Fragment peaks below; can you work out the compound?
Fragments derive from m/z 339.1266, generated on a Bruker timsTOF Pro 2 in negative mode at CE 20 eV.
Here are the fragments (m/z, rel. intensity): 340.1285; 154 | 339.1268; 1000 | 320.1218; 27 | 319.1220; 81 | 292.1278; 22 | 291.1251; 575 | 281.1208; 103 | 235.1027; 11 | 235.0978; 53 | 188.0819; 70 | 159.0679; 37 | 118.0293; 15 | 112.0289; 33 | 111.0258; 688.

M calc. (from [M-H]-): 339.1266 + 1.0073 = 340.1339 Da
Taking C18H17FN4O2 from the 59 candidates at 10 ppm (+0.9 ppm error, RDBE 12).
How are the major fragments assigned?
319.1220 C18H15N4O2-, loss of hydrogen fluoride (FH)
291.1251 C17H15N4O-, loss of CHFO
281.1208 C16H14FN4-, loss of C2H2O2
159.0679 C8H7N4-, loss of C10H9FO2
111.0258 C6H4FO-, loss of C12H12N4O
The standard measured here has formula C18H17FN4O2 and structure CCn1cnnc1-c1ccccc1NC(=O)COc1ccccc1F.
